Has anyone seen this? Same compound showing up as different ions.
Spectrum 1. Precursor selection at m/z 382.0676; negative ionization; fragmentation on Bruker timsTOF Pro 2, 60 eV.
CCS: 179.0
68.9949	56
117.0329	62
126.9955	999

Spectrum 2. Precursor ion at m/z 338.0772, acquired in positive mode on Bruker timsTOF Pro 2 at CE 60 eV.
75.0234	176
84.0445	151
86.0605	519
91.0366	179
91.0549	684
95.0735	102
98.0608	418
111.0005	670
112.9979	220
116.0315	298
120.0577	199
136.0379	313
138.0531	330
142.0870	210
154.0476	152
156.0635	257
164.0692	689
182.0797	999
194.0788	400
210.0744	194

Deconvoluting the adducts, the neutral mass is 337.0694 from 382.0676 as [M+HCOO]-, 337.0699 from 338.0772 as [M+H]+.
Formula: C14H15ClF3NO3
Fragmentation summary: from the [M+H]+ precursor, 194.0788 C8H11F3NO+, 182.0797 C7H11F3NO+, 164.0692 C7H9F3N+, 98.0608 C5H8NO+, 86.0605 C4H8NO+
Q: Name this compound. 2-(3-chlorophenoxy)-1-[3-hydroxy-3-(trifluoromethyl)pyrrolidin-1-yl]propan-1-one
Top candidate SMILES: O=C(C(C)Oc1cccc(Cl)c1)N1CCC(O)(C(F)(F)F)C1
